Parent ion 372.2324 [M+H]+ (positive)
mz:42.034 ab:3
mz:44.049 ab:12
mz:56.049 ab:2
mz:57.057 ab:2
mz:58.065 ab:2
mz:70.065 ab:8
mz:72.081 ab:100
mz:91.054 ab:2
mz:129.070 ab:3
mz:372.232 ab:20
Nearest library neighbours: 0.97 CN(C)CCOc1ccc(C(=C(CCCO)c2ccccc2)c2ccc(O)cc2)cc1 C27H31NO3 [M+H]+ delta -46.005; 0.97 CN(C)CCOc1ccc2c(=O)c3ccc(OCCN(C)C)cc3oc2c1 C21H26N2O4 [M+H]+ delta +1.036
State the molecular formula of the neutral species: C26H29NO
Which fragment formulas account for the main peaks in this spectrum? 72.081 C4H10N+, 70.065 C4H8N+, 44.049 C2H6N+
Precursor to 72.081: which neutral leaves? C22H20O
What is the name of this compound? tamoxifen
Structure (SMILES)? CCC(=C(c1ccccc1)c1ccc(OCCN(C)C)cc1)c1ccccc1
Which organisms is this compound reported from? Streptomyces nigra, Aspergillus sclerotiorum
Which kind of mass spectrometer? Orbitrap ID-X
Energy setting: merged NCE 20/30/60
